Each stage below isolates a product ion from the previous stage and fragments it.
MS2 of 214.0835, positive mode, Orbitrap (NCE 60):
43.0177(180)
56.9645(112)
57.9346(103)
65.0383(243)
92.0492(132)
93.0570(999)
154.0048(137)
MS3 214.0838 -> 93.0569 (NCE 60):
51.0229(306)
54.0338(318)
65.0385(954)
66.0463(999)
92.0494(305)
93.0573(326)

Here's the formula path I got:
C11H13NNaO2+ -(C5H6NaO2)-> C6H7N+
Question: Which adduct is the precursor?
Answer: [M+Na]+
Question: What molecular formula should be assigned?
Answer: C11H13NO2
Question: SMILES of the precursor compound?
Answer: N1(c2ccccc2C(=O)O)CCCC1
